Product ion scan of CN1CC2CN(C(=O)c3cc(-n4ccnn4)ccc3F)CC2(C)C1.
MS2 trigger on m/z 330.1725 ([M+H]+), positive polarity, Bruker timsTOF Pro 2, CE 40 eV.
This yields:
(96.081,14)|(107.030,7)|(108.082,3)|(109.046,3)|(110.097,5)|(120.045,7)|(122.016,5)|(123.024,3)|(134.041,44)|(136.055,3)|(139.123,3)|(148.056,7)|(162.035,100)|(164.051,18)|(259.124,2)|(262.148,16)|(302.167,13)
CCS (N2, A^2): 176.4
